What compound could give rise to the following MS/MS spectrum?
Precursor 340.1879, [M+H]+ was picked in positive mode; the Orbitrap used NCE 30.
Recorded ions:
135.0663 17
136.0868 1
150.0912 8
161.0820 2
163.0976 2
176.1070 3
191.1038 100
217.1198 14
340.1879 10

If [M+H]+ is correct, the neutral compound is 340.1879 - 1.0073 = 339.1806 Da.
At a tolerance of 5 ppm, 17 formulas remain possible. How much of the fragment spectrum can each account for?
C17H21N7O -0.4 ppm, 100%
C19H24F3NO -1.1 ppm, 85%
C14H22FN7O2 -3.8 ppm, 100%
C16H25F4NO2 -4.5 ppm, 78%
Tie-break: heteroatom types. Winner C17H21N7O (-0.4 ppm, RDBE 11); runner-up C14H22FN7O2 needs more element kinds.
The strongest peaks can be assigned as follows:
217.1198 C10H13N6+, loss of C7H9NO
191.1038 C8H11N6+, loss of C9H11NO
150.0912 C9H12NO+, loss of C8H10N6
Identified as CCn1nnc2c(N3CCN(c4ccccc4OC)CC3)ncnc21 (molecular formula C17H21N7O).
